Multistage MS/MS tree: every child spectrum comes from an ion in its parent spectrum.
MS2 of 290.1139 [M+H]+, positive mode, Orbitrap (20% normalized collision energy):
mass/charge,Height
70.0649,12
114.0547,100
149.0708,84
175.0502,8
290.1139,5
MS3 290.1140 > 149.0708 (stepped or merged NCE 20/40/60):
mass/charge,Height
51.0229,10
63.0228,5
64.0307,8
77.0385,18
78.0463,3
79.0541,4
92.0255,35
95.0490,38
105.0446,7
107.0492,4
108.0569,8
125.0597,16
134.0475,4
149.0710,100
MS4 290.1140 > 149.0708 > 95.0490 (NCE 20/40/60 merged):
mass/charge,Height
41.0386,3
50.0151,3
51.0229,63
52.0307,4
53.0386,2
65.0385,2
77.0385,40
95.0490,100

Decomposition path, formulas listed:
C14H16N3O4+ -(C6H7NO3)-> C8H9N2O+ -(C2H2N2)-> C6H7O+
Q: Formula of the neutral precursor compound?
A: C14H15N3O4
Q: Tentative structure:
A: COc1cccc(-c2noc(N3CCCC3C(=O)O)n2)c1
